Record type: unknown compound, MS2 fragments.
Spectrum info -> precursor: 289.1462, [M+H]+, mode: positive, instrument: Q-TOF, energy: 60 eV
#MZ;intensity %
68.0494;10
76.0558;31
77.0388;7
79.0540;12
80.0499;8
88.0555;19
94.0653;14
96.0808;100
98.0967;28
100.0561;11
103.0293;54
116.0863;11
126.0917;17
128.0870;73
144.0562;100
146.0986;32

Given [M+H]+, one obtains M = 289.1462 - 1.0073 = 288.1389 Da.
Entry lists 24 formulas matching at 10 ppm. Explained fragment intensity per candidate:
C15H17FN4O +1.0 ppm, 100%
C12H18F2N4O2 -3.0 ppm, 71%
C13H22FN2O2P -4.8 ppm, 71%
C14H22ClFN2O -5.4 ppm, 71%
C8H14F2N10 +6.3 ppm, 72%
Only C15H17FN4O explains m/z 146.0986, assigning it to C7H13FNO+; C8H14F2N10 does not.
Result: C15H17FN4O explains the most MS/MS signal at +1.0 ppm, RDBE 9.
Peak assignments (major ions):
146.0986 C7H13FNO+, loss of C8H5N3
144.0562 C8H6N3+, loss of C7H12FNO
128.0870 C7H11FN+, loss of C8H7N3O
98.0967 C6H12N+, loss of C9H6FN3O
96.0808 C6H10N+, loss of C9H8FN3O
88.0555 C4H7FN+, loss of C11H11N3O
76.0558 C3H7FN+, loss of C12H11N3O
Parts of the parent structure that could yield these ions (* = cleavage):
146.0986 *CN1CCCC(F)(CO)C1
144.0562 *c1cnc2ccc(C#N)cn12
128.0870 *CN1CCCC(F)(C*)C1
Candidate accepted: C1CN(Cc2cnc3ccc(C#N)cn23)CC(F)(CO)C1, C15H17FN4O.
